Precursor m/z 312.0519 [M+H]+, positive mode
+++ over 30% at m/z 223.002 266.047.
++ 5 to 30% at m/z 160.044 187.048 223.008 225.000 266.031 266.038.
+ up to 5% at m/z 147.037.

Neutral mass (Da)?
311.0439
Candidate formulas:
C7H16Cl2FN3O5 (-1.5 ppm), C11H12F3NO4S (+2.3 ppm), C14H9ClF3N3 (+2.9 ppm), C14H11F2NO3S (+6.0 ppm); 66 CHNOPSFCl formulas within 10 ppm
Molecular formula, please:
C11H12F3NO4S
Predicted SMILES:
CC(NS(=O)(=O)c1ccc(CC(F)(F)F)cc1)C(=O)O
MS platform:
Bruker timsTOF Pro 2
CE:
20 eV
CCS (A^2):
162.0
